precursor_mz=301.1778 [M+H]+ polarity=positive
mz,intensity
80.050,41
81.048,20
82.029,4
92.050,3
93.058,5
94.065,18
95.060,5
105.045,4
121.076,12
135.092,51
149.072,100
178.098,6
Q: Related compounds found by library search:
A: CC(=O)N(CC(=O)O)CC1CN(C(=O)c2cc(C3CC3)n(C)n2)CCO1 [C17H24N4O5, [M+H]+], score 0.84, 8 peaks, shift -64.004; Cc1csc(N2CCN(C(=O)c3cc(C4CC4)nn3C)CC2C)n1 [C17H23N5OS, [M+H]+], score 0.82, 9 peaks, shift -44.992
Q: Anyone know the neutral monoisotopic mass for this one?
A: 300.1699
Q: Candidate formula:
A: C15H20N6O
Q: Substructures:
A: amide; piperidine; pyrazole
Q: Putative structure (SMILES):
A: Cn1nc(C(=O)N2CCCC(n3ccnn3)C2)cc1C1CC1
Q: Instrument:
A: Bruker timsTOF Pro 2
Q: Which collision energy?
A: 60 eV
